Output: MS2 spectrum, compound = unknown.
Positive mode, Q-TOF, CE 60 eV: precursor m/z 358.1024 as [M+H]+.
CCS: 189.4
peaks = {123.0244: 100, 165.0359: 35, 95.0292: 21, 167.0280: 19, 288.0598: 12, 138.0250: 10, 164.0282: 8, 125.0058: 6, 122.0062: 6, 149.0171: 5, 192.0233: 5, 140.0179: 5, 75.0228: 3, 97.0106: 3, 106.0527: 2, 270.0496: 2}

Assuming [M+H]+, what neutral mass results? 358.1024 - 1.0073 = 357.0951 Da.
102 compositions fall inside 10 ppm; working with C18H16FN3O2S (+1.1 ppm; RDBE 12).
Subformula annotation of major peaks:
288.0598 C14H11FN3OS+, loss of C4H6O
164.0282 C7H6N3S+, loss of C11H11FO2
149.0171 C7H5N2S+, loss of C11H12FNO2
123.0244 C7H4FO+, loss of C11H13N3OS
95.0292 C6H4F+, loss of C12H13N3O2S
Structural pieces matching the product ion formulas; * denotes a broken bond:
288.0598 *Nc1nc2ccc(NC(=O)c3ccccc3F)cc2s1
164.0282 *Nc1ccc2nc(N*)sc2c1
123.0244 *C(=O)c1ccccc1F
95.0292 *c1ccccc1F
Formula C18H16FN3O2S - structure CCCC(=O)Nc1nc2ccc(NC(=O)c3ccccc3F)cc2s1.
